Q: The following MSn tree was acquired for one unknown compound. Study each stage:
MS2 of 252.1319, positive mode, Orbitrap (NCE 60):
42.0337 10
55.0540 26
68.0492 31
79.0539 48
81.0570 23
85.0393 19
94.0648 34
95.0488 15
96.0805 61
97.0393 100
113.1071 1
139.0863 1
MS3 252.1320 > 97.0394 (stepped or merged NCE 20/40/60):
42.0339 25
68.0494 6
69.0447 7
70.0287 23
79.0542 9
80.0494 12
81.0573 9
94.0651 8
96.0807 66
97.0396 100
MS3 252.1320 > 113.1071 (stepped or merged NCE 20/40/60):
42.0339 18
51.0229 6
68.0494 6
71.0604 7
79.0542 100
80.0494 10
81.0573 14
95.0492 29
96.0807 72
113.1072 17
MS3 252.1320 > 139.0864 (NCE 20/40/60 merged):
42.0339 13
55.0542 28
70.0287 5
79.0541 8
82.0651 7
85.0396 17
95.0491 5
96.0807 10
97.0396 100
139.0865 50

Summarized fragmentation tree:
C10H17F3N3O+ -(C6H12F3N)-> C4H5N2O+
C10H17F3N3O+ -(C4H4F3NO)-> C6H13N2+
C10H17F3N3O+ -(C3H6F3N)-> C7H11N2O+
Adduct: [M+H]+
Formula: C10H16F3N3O
Smiles: NC12CCC1CN(C(=O)NCCC(F)(F)F)C2
